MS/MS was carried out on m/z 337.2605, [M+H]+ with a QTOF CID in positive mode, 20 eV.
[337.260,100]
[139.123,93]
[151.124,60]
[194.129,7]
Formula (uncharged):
C18H32N4O2
Give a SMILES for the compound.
CCc1nn(C)c(CC)c1CNC(=O)NC1C(C)C(OC)C1(C)C
Identity:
1-[(3,5-diethyl-1-methyl-1H-pyrazol-4-yl)methyl]-3-(3-methoxy-2,2,4-trimethylcyclobutyl)urea
